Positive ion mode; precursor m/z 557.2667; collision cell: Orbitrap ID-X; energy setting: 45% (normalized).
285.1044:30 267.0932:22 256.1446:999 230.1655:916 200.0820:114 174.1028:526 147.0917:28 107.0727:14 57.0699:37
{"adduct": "[M+H]+", "formula": "C31H33FN6O3", "fragments": "256.1446 C15H18N3O+, 230.1655 C14H20N3+, 174.1028 C10H12N3+", "diagnostic_ions": "57.0699 = butyl cation", "rdbe": "18", "smiles": "Cc1ccc(-n2nc(C(C)(C)C)cc2NC(=O)NCc2cc(F)ccc2Oc2ccc3c(cnn3CCO)c2)cc1", "name": "Pexmetinib"}
